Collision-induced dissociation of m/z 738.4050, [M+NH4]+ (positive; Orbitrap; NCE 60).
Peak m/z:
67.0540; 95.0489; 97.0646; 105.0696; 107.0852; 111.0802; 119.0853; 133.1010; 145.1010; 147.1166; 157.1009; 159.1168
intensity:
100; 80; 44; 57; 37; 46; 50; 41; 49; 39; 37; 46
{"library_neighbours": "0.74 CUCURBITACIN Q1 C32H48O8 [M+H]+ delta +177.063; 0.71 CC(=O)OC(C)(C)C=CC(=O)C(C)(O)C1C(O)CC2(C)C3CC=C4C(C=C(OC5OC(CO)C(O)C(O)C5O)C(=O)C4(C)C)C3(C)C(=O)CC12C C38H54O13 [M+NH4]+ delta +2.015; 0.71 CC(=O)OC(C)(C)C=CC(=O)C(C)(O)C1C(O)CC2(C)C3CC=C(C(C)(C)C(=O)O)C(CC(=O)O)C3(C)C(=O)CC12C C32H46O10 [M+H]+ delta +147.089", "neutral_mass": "720.3721", "formula": "C38H56O13", "class": "Steroids and steroid derivatives / Steroidal glycosides", "name": "Arvenin I", "smiles": "C12(C)CC(=O)C3(C)C4CC(OC5OC(CO)C(O)C(O)C5O)C(=O)C(C)(C)C4=CCC3C1(C)CC(O)C2C(C)(O)C(=O)C=CC(C)(C)OC(C)=O", "reported_from": "Citrullus colocynthis, Iberis umbellata"}
